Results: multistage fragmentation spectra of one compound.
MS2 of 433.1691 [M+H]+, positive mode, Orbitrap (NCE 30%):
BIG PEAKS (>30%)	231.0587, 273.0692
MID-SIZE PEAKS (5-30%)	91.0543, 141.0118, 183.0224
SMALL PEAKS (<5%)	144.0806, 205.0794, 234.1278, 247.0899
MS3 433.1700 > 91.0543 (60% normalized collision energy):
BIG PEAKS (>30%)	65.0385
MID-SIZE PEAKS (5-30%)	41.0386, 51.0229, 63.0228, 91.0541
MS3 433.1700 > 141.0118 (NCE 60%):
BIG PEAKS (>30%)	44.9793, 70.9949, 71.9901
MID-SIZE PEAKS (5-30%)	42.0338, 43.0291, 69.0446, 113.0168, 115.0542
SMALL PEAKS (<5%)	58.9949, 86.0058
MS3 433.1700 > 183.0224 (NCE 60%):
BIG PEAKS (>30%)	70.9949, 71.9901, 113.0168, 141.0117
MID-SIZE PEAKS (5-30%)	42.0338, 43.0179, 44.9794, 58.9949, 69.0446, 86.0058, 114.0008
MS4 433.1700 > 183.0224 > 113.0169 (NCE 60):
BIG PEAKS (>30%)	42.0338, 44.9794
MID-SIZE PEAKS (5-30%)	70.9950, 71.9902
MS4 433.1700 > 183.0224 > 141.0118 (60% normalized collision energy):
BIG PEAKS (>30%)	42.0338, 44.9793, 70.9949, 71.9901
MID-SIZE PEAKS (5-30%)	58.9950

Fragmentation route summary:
C24H25N4O2S+ -(C17H18N4O2S)-> C7H7+
C24H25N4O2S+ -(C19H20N2O)-> C5H5N2OS+
C24H25N4O2S+ -(C17H18N2)-> C7H7N2O2S+ -(C3H2O2)-> C4H5N2S+
C24H25N4O2S+ -(C17H18N2)-> C7H7N2O2S+ -(C2H2O)-> C5H5N2OS+
Formula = C24H24N4O2S
Name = 2-[acetyl(benzyl)amino]-N-[2-(1H-indol-3-yl)ethyl]-4-methyl-1,3-thiazole-5-carboxamide
Smiles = CC(=O)N(Cc1ccccc1)c1nc(C)c(C(=O)NCCc2c[nH]c3ccccc23)s1
